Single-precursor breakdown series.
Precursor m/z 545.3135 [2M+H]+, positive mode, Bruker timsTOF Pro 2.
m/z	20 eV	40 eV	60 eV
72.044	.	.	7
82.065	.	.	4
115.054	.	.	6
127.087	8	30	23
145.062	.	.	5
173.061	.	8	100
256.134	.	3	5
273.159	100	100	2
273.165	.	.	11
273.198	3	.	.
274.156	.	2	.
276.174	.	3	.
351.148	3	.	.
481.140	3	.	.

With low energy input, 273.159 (C16H21N2O2+) is the prominent product ion; with high energy input, 173.061 (C11H9O2+) is.
FRAGMENTS: 273.159 C16H21N2O2+, 173.061 C11H9O2+, 127.087 C6H11N2O+
FORMULA: C16H20N2O2
SMILES: Cc1c(C(=O)N2CCC(CN)C2)oc2c(C)cccc12
